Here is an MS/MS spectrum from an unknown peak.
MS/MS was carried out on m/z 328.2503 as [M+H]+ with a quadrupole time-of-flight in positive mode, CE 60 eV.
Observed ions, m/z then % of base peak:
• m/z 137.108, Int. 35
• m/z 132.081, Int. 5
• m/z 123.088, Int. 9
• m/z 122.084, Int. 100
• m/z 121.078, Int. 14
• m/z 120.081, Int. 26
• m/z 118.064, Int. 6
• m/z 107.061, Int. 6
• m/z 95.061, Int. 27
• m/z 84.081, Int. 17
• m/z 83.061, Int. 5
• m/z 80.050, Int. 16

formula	C19H29N5
smiles	CN1CCC(CNCc2c[nH]nc2C(C)(C)C)C1c1cccnc1
